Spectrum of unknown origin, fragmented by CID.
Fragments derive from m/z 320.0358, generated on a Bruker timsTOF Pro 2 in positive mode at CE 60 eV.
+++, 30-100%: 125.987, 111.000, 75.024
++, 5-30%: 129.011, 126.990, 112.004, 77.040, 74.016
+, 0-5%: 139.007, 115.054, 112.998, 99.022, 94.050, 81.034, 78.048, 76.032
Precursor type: [M+H]+
What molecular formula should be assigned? C12H14ClNO5S
Assigned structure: COc1ccc(Cl)cc1S(=O)(=O)NC1CC(C(=O)O)C1
